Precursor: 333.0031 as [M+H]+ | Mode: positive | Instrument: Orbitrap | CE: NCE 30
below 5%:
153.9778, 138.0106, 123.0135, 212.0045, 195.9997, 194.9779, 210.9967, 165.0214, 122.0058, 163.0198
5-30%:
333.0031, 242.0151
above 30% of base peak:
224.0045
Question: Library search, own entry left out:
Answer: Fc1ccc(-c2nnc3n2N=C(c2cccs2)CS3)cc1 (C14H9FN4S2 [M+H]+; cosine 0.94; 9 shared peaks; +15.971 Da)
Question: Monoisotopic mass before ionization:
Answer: 331.9957
Question: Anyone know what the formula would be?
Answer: C14H9ClN4S2
Question: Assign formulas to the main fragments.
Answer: 224.0045 C9H7ClN3S+; 153.9778 C6H4NS2+
Question: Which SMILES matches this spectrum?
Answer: Clc1ccccc1-c1nnc2n1N=C(c1cccs1)CS2
